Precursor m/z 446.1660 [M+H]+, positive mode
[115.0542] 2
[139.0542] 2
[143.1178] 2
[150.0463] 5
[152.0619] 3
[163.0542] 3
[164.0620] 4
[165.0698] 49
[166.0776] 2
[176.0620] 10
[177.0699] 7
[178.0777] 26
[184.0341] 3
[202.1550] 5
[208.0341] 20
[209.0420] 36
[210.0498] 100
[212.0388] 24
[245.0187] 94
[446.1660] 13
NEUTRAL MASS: 445.1591
FORMULA: C23H28ClN3O2S
PRECURSOR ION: C23H29ClN3O2S+
FRAGMENTS: 245.0187 C14H10ClS+, 212.0388 C14H9Cl+, 210.0498 C14H10S+, 209.0420 C14H9S+, 208.0341 C14H8S+, 178.0777 C14H10+, 177.0699 C14H9+, 176.0620 C14H8+
SMILES: NC(=O)CCN1CCN(CCOC2Cc3cc(Cl)ccc3Sc3ccccc32)CC1
INSTRUMENT: Orbitrap ID-X, MSn scans merged into one pseudo-MS2
COLLISION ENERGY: stepped or merged NCE 20/30/40/60
